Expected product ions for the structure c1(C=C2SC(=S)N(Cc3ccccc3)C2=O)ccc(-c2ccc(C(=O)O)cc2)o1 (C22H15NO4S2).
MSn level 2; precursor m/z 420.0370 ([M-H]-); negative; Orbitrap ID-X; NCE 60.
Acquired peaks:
{57.9752, 100} = CNS- | {201.9910, 8} | {229.9859, 11}
